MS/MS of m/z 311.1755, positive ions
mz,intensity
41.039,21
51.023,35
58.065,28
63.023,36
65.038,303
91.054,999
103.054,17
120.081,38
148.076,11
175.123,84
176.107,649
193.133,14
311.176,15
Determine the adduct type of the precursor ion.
[M+H]+
Elemental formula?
C19H22N2O2
Class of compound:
Benzene and substituted derivatives
Putative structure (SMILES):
O=C(Cc1ccccc1)NCCCNC(=O)Cc1ccccc1
Name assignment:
N,N'-propane-1,3-diylbis(2-phenylacetamide)
Instrument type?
Orbitrap ID-X, MSn scans merged into one pseudo-MS2
CE:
NCE 20/30/40/60 merged
